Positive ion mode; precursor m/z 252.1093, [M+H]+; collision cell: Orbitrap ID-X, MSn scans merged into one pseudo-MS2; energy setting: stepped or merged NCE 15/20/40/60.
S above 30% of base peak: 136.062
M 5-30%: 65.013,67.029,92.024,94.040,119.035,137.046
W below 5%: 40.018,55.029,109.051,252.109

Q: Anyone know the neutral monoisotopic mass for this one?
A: 251.1018
Q: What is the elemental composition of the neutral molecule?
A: C10H13N5O3
Q: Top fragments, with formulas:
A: 136.062 C5H6N5+; 119.035 C5H3N4+
Q: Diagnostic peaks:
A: 136.062 = protonated adenine
Q: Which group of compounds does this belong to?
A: 5-deoxyribonucleosides
Q: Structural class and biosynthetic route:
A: Carbohydrates / Nucleosides / Purine nucleos(t)ides
Q: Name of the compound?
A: 5'-deoxyadenosine
Q: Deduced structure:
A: CC1OC(n2cnc3c(N)ncnc32)C(O)C1O
Q: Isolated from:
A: Escherichia coli
